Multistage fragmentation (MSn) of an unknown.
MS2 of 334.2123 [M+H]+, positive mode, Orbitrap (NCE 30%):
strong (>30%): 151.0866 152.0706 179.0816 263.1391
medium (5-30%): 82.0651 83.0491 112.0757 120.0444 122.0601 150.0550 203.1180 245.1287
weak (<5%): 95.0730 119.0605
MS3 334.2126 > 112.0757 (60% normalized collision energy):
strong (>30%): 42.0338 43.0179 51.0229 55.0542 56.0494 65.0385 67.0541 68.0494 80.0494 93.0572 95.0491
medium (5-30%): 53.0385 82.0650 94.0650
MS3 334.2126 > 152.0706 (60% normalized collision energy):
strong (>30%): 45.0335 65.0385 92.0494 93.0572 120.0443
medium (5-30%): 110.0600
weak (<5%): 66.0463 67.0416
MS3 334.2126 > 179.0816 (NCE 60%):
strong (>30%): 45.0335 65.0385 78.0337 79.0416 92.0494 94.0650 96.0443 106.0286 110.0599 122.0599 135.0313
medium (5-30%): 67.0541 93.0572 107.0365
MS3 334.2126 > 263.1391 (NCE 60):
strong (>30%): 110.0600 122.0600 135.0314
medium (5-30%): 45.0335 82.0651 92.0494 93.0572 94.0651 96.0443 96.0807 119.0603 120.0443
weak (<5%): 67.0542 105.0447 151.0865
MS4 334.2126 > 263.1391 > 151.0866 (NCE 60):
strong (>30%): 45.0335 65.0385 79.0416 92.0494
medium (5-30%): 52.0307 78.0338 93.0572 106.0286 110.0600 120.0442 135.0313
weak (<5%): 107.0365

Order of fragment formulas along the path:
C18H28N3O3+ -(C12H18N2O2)-> C6H10NO+
C18H28N3O3+ -(C10H18N2O)-> C8H10NO2+
C18H28N3O3+ -(C9H17NO)-> C9H11N2O2+
C18H28N3O3+ -(C4H9N)-> C14H19N2O3+ -(C6H8O2)-> C8H11N2O+
- Which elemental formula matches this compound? C18H27N3O3
- Structure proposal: C(C(=O)OC)(c1cccnc1)N1CCC(CO)(NCC2CC2)CC1
